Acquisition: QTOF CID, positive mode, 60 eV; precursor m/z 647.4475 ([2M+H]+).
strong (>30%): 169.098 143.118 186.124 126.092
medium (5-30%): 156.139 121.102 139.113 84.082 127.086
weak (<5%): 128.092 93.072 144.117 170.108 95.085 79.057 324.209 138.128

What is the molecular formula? C17H29N3O3. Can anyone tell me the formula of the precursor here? C34H59N6O6+. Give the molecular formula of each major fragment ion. 186.124 C8H16N3O2+; 169.098 C8H13N2O2+; 143.118 C7H15N2O+. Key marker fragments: 84.082 = tetrahydropyridinium (piperidine type). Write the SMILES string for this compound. CC(=O)N1CCC(NC(=O)NC2(CO)CC3CCC2CC3)CC1.
